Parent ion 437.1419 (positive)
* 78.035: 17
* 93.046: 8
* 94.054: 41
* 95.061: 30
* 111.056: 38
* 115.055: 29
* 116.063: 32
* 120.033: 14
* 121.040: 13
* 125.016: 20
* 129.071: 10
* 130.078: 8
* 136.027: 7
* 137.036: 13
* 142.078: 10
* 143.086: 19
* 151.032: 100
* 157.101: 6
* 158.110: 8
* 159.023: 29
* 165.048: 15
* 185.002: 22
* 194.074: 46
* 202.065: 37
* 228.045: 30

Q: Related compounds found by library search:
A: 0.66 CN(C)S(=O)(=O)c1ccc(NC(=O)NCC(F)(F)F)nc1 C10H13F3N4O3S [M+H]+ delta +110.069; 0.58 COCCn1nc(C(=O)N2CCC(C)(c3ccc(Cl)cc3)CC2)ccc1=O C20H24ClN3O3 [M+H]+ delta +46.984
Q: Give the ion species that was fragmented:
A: [M+H]+
Q: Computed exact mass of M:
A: 436.1336
Q: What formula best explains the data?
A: C20H25ClN4O3S
Q: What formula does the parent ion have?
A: C20H26ClN4O3S+
Q: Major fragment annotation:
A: 116.063 C9H8+; 111.056 C5H7N2O+; 94.054 C5H6N2+
Q: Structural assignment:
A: CN(C)S(=O)(=O)c1ccc(NC(=O)N2CCC(c3cccc(Cl)c3)C2(C)C)nc1
Q: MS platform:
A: Bruker timsTOF Pro 2
Q: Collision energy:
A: 60 eV
Q: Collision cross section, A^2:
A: 213.7
